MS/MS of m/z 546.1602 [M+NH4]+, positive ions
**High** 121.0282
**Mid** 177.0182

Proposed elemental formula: C26H24O12
Instrument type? Orbitrap ID-X
CE: 60% (normalized)
